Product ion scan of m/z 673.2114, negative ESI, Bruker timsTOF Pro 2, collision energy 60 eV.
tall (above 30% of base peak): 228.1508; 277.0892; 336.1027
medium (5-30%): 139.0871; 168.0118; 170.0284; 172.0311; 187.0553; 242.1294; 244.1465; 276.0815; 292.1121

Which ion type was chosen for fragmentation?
[2M-H]-
State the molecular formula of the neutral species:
C15H19N3O4S
MS2 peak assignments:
276.0815 C13H14N3O2S-, 170.0284 C7H8NO2S-, 168.0118 C7H6NO2S-
Annotation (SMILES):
CC(C)c1nc(S(=O)(=O)NCc2ccc(C(=O)O)cc2)cn1C
